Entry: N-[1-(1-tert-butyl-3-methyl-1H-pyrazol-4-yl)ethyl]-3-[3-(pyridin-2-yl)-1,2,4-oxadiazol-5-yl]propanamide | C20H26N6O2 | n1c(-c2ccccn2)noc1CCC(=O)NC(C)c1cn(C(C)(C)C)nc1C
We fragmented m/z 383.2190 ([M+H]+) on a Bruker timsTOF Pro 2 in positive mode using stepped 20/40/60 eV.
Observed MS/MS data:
83.0606 3
109.0764 100
120.0561 10
139.1237 2
165.1393 47
174.0664 4
219.0881 8
245.1037 5
327.1560 3
383.2193 3
CCS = 182.9
